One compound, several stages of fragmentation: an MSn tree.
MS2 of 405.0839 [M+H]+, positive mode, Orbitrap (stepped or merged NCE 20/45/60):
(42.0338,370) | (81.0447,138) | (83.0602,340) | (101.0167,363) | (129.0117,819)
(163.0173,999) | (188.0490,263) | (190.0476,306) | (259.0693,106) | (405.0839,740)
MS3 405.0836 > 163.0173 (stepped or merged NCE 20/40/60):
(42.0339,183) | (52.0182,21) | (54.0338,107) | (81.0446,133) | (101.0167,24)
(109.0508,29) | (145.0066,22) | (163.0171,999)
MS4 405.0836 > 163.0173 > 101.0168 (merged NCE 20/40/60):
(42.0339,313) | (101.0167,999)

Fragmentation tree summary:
C15H16F3N4O4S+ -(C11H9F3N2O)-> C4H7N2O3S+ -(CH2O3)-> C3H5N2S+
1. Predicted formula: C15H15F3N4O4S
2. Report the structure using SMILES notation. n1cn(C)cc1S(=O)(=O)NC1CCN(c2cccc(OC(F)(F)F)c2)C1=O
